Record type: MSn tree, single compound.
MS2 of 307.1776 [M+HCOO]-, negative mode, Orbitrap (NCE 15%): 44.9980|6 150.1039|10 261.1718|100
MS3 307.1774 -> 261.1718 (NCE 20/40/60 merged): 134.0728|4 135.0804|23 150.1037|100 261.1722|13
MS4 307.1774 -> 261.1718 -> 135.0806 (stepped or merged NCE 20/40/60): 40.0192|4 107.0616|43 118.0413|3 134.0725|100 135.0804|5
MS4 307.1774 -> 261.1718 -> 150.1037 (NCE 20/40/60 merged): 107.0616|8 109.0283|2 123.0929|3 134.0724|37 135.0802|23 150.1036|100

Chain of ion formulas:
C15H23N4O3- -(CH2O2)-> C14H21N4O- -(C6H9NO)-> C8H12N3-
Anyone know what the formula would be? C14H22N4O
Assigned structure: O=C(Nc1cnc(C(C)(C)C)nc1)NC1CC(C)C1
Common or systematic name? 1-(2-tert-butylpyrimidin-5-yl)-3-(3-methylcyclobutyl)urea
